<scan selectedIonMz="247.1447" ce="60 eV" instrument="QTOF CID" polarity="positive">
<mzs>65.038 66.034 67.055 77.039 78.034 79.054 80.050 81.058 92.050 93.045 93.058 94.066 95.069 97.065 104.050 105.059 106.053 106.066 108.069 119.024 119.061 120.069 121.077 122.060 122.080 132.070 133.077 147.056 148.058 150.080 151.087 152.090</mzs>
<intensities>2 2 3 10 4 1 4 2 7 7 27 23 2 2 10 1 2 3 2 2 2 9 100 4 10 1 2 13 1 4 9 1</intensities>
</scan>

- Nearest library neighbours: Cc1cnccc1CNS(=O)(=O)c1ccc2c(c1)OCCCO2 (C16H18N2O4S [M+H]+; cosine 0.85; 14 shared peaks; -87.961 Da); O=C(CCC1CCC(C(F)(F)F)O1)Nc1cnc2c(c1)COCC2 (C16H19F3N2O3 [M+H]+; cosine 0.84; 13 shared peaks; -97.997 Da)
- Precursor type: [M+H]+
- Which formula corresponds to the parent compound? C14H18N2O2
- SMILES: CC1(C)CC1C(=O)Nc1cnc2c(c1)COCC2
